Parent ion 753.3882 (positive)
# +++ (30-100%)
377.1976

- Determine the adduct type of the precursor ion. [2M+H]+
- Which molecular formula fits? C22H24N4O2
- Instrument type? Bruker timsTOF Pro 2
- Energy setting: 20 eV
- CCS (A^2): 268.5
